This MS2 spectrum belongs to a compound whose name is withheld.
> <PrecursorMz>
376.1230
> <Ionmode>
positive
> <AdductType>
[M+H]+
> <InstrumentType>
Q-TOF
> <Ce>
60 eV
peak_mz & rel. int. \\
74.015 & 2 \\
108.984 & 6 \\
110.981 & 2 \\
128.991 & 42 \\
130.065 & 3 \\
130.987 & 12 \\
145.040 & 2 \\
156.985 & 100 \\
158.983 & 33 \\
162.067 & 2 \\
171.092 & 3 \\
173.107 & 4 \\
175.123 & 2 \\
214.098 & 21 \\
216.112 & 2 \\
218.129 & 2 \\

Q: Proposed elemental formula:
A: C19H19ClFN3O2
Q: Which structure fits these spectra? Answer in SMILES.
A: NC(=O)c1ccc(N2CCCCC2)c(NC(=O)c2ccc(Cl)cc2F)c1
